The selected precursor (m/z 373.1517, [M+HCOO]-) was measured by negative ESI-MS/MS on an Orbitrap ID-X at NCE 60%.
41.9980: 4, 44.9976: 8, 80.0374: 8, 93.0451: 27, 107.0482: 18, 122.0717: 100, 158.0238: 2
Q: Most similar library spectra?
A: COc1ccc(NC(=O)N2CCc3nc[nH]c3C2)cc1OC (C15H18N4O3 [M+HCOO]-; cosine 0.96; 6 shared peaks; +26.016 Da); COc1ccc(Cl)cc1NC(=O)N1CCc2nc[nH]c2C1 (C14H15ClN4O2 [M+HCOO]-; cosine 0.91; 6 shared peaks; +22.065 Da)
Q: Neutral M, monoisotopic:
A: 328.1535
Q: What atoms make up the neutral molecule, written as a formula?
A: C17H20N4O3
Q: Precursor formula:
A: C18H21N4O5-
Q: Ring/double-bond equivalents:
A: 10
Q: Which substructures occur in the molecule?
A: ester; urea; benzene ring; imidazole
Q: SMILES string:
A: C1Cc2nc[nH]c2CN1C(=O)Nc1ccc(CC(=O)OCC)cc1
Q: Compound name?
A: ETHYL 2-[4-({1H,4H,5H,6H,7H-IMIDAZO[4,5-C]PYRIDINE-5-CARBONYL}AMINO)PHENYL]ACETATE
